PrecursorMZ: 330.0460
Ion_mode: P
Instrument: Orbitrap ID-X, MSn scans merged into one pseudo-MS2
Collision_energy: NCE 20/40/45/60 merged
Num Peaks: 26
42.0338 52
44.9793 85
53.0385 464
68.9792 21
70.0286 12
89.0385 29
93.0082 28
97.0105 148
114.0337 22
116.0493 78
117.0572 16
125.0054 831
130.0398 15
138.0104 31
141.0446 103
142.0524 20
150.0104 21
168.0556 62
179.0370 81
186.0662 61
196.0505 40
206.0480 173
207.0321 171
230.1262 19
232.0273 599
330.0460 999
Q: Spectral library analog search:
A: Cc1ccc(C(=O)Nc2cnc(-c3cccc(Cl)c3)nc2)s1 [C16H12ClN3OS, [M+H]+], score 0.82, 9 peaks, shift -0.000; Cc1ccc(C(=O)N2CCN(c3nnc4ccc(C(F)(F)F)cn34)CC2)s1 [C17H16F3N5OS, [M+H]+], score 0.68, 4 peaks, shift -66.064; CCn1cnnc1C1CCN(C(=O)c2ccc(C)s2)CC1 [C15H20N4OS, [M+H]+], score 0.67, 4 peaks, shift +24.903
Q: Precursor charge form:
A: [M+H]+
Q: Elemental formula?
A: C16H12ClN3OS
Q: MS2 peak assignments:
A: 232.0273 C11H7ClN3O+, 206.0480 C10H9ClN3+, 168.0556 C10H6N3+, 125.0054 C6H5OS+, 97.0105 C5H5S+
Q: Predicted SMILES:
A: Cc1ccsc1C(=O)Nc1cnc(-c2ccc(Cl)cc2)nc1
